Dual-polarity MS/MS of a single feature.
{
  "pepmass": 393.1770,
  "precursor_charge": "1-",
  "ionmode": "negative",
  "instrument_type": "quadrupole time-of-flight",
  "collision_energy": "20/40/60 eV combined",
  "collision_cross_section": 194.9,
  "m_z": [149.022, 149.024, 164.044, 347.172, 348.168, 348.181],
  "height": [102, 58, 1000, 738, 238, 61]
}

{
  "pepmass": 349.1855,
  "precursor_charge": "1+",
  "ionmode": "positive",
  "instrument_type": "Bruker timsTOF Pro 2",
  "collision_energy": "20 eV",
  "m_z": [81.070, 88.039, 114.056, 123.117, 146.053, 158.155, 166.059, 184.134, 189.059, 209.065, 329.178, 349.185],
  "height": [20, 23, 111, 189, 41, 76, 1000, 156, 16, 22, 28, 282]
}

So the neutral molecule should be 348.1788 from 393.1770 as [M+HCOO]-; 348.1782 from 349.1855 as [M+H]+.
- Deduce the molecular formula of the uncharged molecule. C15H23F3N4O2
- Product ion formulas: from the [M+H]+ precursor, 184.134 C10H18NO2+; 166.059 C5H7F3N3+; 158.155 C9H20NO+; 123.117 C9H15+; 114.056 C5H8NO2+
- Proposed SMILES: Cn1cc(NC(=O)NCCC2CCC(C)(C)CO2)c(C(F)(F)F)n1
